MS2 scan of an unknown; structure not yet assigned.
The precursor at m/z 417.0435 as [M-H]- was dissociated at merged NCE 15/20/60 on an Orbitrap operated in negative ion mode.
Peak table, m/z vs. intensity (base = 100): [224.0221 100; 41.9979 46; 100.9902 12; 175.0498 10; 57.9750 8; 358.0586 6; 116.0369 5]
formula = C18H15ClN4O4S
groups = ester; amide; methoxy; aniline nitrogen; benzene ring; furan; pyrazole
smiles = COC(=O)c1ccc(NC(=S)NC(=O)c2ccc(Cn3cc(Cl)cn3)o2)cc1
name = methyl 4-{[({5-[(4-chloro-1H-pyrazol-1-yl)methyl]-2-furoyl}amino)carbothioyl]amino}benzoate
